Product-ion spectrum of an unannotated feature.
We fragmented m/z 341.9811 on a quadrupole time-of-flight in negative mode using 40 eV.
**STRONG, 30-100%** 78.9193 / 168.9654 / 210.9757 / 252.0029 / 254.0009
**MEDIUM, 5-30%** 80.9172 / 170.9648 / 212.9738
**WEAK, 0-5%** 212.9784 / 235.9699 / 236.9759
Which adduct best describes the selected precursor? [M-H]-. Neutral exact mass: 342.9878. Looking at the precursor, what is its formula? C13H13BrNO3S-. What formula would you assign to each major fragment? 252.0029 C11H11BrNO-; 168.9654 C7H6Br-; 78.9193 Br-. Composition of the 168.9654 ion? C7H6Br-. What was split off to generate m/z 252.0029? C2H2O2S. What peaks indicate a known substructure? 78.9193 = bromide. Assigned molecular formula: C13H14BrNO3S. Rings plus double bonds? 7. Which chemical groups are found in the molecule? carboxylic acid; amide; thioether; benzene ring; aryl bromide. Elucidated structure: Cc1cc(Br)ccc1C(=O)NC1(C(=O)O)CCSC1.
